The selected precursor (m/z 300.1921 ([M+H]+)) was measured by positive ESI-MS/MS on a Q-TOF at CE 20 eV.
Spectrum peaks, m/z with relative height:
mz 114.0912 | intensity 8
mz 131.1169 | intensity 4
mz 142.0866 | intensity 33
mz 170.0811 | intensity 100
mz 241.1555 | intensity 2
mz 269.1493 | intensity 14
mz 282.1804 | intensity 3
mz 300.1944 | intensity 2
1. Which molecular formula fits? C14H25N3O4
2. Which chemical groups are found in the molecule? amide; lactam; alcohol
3. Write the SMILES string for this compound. CNC(=O)C(C)(C)CNC(=O)CN1CCCCC(O)C1=O
